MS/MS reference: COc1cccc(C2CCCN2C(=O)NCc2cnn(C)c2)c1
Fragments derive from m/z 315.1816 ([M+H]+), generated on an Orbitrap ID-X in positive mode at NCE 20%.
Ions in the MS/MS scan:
Large (above 30% of base peak): m/z 83.0601 [C4H7N2+] / 135.0439 / 176.1070 [C11H14NO+] / 182.1176 / 204.1019 [C12H14NO2+] / 233.1286 [C13H17N2O2+]
Medium (5-30%): m/z 95.0601 [C5H7N2+] / 154.1224 / 161.0961 [C11H13O+] / 182.0925 / 190.1224 / 315.1820 [C17H23N4O2+]
Small (below 5%): m/z 70.0649 [C4H8N+] / 84.0804 / 138.0660 [C6H8N3O+] / 178.1224 [C11H16NO+]
